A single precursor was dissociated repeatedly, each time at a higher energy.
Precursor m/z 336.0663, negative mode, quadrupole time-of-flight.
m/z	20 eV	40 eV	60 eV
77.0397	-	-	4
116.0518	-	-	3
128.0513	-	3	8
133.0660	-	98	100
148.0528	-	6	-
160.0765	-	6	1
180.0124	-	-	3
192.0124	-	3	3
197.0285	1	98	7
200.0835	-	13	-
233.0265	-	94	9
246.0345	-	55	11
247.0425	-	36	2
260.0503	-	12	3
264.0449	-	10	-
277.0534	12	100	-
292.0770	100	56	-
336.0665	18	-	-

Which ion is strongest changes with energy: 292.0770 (C13H14N3O3S-) at the low end, 133.0660 (C9H9O-) at the high end.
1. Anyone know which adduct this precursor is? [M-H]-
2. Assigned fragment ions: 292.0770 C13H14N3O3S-; 264.0449 C11H10N3O3S-; 260.0503 C12H10N3O2S-; 246.0345 C11H8N3O2S-; 197.0285 C9H9O3S-; 133.0660 C9H9O-
3. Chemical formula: C14H15N3O5S
4. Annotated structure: Cn1ncc(NS(=O)(=O)c2cccc3c2OCCC3)c1C(=O)O
